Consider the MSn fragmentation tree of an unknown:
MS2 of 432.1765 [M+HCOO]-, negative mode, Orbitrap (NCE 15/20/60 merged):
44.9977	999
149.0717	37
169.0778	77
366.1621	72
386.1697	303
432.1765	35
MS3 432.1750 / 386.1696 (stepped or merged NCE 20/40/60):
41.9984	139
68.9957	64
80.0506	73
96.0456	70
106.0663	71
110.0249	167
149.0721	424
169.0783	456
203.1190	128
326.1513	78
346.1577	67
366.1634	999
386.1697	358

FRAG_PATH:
C19H25F3N3O5-, minus CH2O2 gives C18H23F3N3O3-
- What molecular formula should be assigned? C18H24F3N3O3
- Predicted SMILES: N1(CC(F)(F)F)CCCC(C(=O)NC2CCN(C(=O)c3ccoc3)CC2)C1
